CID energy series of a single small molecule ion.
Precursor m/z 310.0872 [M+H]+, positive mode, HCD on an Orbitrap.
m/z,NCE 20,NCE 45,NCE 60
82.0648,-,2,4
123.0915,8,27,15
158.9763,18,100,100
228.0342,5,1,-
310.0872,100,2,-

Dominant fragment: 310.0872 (C15H18Cl2N3+) at low energy, 158.9763 (C7H5Cl2+) at high energy.
{"fragments": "158.9763 C7H5Cl2+, 123.0915 C7H11N2+", "formula": "C15H17Cl2N3", "smiles": "Cc1nccn1CC1CN(Cc2ccc(Cl)cc2Cl)C1"}
